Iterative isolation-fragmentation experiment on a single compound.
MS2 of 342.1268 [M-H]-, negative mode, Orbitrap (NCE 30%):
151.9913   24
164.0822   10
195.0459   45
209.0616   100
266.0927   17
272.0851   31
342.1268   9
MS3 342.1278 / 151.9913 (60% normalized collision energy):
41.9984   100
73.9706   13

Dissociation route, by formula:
C18H20N3O2S-, minus C13H18O gives C5H2N3OS-
Chemical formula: C18H21N3O2S. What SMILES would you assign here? Cc1ccc(C(=O)CSc2ccc(NC(=O)C(C)C)nn2)c(C)c1.
